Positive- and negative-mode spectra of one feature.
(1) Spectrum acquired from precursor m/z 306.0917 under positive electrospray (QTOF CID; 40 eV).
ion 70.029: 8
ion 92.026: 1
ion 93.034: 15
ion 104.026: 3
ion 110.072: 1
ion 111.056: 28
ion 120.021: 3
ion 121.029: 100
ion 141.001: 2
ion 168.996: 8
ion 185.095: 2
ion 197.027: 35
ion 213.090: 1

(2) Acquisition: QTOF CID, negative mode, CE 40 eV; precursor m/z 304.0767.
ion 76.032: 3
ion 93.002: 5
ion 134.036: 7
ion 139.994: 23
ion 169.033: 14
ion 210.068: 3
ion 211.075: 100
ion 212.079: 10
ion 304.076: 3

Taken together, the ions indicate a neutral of 305.0844 from 306.0917 as [M+H]+, 305.0840 from 304.0767 as [M-H]-.
Formula	C14H15N3O3S
Fragments	from the [M+H]+ precursor, 197.027 C9H9O3S+, 168.996 C7H5O3S+, 104.026 C5H2N3+
Name	4-(ethanesulfonyl)-N-(2-methylpyrimidin-4-yl)benzamide
Smiles	CCS(=O)(=O)c1ccc(C(=O)Nc2ccnc(C)n2)cc1
